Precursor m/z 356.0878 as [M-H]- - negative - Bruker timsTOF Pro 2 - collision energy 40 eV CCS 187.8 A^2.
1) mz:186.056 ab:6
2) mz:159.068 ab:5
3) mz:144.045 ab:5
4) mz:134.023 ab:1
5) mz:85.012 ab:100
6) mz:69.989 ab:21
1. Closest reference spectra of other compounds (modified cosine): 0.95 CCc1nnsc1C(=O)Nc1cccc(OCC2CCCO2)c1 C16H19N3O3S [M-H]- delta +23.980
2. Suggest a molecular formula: C18H16FN3O2S
3. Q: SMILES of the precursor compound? CCc1nnsc1C(=O)Nc1cccc(OCc2ccc(F)cc2)c1
